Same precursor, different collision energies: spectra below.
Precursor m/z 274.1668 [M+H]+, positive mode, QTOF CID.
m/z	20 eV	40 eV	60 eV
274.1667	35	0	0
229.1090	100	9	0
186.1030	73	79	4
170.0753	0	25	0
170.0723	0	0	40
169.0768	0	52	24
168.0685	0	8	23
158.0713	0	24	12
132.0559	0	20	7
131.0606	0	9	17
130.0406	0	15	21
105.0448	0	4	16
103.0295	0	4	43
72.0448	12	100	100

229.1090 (C12H13N4O+) rules the low-energy spectrum, and 72.0448 (C3H6NO+) rules the high-energy one.
Fragments: 229.1090 C12H13N4O+; 186.1030 C11H12N3+; 170.0723 C10H8N3+; 169.0768 C11H9N2+; 168.0685 C11H8N2+; 158.0713 C9H8N3+; 132.0559 C7H6N3+; 131.0606 C8H7N2+
Formula: C14H19N5O
Smiles: CN(C)C(=O)NC1CCCN(c2cccnc2C#N)C1
